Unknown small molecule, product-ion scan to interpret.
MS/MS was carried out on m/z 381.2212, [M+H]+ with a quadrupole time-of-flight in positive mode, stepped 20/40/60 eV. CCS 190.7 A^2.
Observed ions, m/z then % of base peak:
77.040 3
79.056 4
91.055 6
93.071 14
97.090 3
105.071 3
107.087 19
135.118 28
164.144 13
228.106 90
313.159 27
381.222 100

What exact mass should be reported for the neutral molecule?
380.2134
Which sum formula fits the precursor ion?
C20H33N2O3S+
What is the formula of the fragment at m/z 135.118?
C10H15+
Neutral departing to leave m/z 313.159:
C5H8
Give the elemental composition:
C20H32N2O3S
Total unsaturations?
6
functional_groups:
amide, sulfonamide
What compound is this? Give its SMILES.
CC1(C)C2CCC13CS(=O)(=O)N(CC(=O)N(C1CCCC1)C1CC1)C3C2
